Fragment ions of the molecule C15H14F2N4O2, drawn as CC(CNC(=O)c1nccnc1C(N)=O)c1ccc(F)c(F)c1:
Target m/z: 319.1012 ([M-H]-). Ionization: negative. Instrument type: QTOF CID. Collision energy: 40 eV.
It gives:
+++ (> 30 %): 79.031 [C4H3N2-],104.026 [C5H2N3-],139.036 [C8H5F2-],141.052 [C8H7F2-],196.058 [C10H8F2NO-]
++ (5–30 %): 122.035 [C5H4N3O-],153.052 [C9H7F2-],160.037,276.095 [C14H12F2N3O-]
+ (≤ 5 %): 82.030 [C4H4NO-],119.030 [C8H4F-],133.045 [C9H6F-],134.035 [C6H4N3O-],144.044,148.015 [C6H2N3O2-],149.025
Ion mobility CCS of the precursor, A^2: 173.1
